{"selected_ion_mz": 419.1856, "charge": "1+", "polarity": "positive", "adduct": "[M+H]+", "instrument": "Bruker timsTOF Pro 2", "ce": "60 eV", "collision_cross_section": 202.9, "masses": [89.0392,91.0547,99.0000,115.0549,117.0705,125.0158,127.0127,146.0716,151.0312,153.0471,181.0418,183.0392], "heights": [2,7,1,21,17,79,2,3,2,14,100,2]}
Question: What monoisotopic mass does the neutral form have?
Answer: 418.1772
Question: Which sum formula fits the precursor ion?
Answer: C21H28ClN4O3+
Question: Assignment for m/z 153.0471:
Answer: C9H10Cl+
Question: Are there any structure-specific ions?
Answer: 125.0158 = chlorobenzyl; 91.0547 = benzyl/tropylium
Question: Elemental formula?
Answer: C21H27ClN4O3
Question: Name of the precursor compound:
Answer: N-{3-[1-(4-chloro-3-propylbenzoyl)piperidin-3-yl]-1H-pyrazol-4-yl}-2-methoxyacetamide
Question: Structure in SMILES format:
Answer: CCCc1cc(C(=O)N2CCCC(c3n[nH]cc3NC(=O)COC)C2)ccc1Cl
